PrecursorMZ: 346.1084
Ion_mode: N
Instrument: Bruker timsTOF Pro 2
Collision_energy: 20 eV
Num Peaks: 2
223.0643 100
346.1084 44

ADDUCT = [M-H]-
NEUTRAL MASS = 347.1149
FORMULA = C16H18ClN5O2
FRAGMENTS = 223.0643 C11H12ClN2O-
SMILES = Cn1nccc1NC(=O)N1CCN(C(=O)c2cccc(Cl)c2)CC1
